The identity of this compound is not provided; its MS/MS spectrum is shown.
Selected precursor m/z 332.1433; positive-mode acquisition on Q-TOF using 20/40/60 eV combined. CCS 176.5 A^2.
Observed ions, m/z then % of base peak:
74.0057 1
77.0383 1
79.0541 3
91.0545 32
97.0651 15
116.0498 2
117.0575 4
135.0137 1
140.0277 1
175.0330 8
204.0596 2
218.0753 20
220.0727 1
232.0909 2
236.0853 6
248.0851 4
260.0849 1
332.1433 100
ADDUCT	[M+H]+
FORMULA	C17H21N3O2S
SMILES	C1CN(c2nnc(Cc3ccccc3)s2)CC(C2CCCO2)O1
